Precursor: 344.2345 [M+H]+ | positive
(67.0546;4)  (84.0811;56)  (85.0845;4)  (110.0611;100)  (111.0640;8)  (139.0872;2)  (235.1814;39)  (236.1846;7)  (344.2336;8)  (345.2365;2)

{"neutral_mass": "343.2260", "formula": "C20H29N3O2", "fragments": "235.1814 C14H23N2O+; 110.0611 C6H8NO+; 84.0811 C5H10N+; 67.0546 C5H7+", "smiles": "Cc1cnccc1OC1CCN(C(=O)NC2CC23CCCCC3)CC1", "instrument": "Bruker timsTOF Pro 2", "collision_energy": "stepped 20/40/60 eV", "ccs": "196.0"}
